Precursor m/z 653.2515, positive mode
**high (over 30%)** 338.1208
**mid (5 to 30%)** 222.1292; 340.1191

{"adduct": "[2M+Na]+", "neutral_mass": "315.1304", "formula": "C15H22FNO3S", "fragments": "222.1292 C13H17FNO+", "smiles": "CCN(C(=O)Cc1cccc(F)c1)C(C)CS(=O)(=O)CC", "instrument": "Bruker timsTOF Pro 2", "collision_energy": "40 eV", "ccs": "236.0"}
